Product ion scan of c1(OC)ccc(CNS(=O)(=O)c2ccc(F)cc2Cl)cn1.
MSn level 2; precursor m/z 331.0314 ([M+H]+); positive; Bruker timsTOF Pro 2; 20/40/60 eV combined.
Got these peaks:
strong (>30%): 123.0560 331.0325
medium (5-30%): 95.0609 109.0528 122.0606 137.0714
weak (<5%): 78.0346 105.0453 108.0450 122.0481 192.9526
Ion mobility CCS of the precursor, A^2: 172.3
